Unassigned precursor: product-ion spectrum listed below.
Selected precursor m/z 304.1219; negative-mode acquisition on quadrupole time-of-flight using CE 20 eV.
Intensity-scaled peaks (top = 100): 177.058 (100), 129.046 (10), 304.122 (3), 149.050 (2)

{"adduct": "[M-H]-", "formula": "C14H16FN5O2", "groups": "amide, benzene ring, aryl fluoride", "smiles": "c1cc(-n2nnnc2C)cc(F)c1C(=O)NC1CCCOC1"}
